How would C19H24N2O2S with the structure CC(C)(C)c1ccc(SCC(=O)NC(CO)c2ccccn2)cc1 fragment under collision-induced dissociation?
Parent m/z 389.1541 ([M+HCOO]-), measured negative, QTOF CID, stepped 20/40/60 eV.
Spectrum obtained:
149.042[5]; 150.050[10]; 165.074[100]; 179.090[3]; 313.139[42]; 343.149[17]
